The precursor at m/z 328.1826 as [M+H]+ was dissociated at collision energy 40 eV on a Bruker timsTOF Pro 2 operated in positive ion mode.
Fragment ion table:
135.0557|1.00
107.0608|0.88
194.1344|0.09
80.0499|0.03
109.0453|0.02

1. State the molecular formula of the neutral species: C19H22FN3O
2. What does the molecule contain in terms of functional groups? amide, benzene ring, pyrimidine, aryl fluoride
3. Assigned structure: O=C(CCc1ccncn1)N1CCCC(c2ccc(F)cc2)CC1
